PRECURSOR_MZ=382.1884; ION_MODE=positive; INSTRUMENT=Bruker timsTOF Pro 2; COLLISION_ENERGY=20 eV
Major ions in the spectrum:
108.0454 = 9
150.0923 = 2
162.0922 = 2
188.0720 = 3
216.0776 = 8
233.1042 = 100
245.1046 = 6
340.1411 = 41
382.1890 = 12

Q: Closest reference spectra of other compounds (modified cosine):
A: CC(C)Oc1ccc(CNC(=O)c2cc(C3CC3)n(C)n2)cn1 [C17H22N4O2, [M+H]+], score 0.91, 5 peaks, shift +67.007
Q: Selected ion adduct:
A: [M+H]+
Q: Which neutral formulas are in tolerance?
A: C19H31Cl2F2N (+2.5 ppm), C16H31NO7S (-2.6 ppm), C20H23N5O3 (+2.7 ppm), C17H24F5N3O (-7.4 ppm); 58 CHNOPSFCl formulas within 10 ppm
Q: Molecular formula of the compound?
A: C20H23N5O3
Q: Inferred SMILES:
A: c1cc(-n2nnc(C(=O)NCc3ccc(OC(C)C)nc3)c2C)ccc1OC
